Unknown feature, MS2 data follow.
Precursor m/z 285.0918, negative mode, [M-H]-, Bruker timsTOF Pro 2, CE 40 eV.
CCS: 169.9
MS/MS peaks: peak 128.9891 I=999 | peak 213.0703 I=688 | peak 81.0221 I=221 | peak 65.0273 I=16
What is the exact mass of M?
286.0987
Looking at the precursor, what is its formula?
C12H17N2O4S-
Give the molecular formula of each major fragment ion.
213.0703 C9H13N2O2S-, 128.9891 C4H3NO2S-, 81.0221 C4H3NO-
The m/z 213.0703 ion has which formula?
C9H13N2O2S-
What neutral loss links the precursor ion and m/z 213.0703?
C3H4O2
Give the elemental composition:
C12H18N2O4S
What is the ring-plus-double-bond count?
5
Functional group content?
carboxylic acid; sulfonamide
Give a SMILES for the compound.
CCn1cc(S(=O)(=O)N(C)CC2CC2)cc1C(=O)O
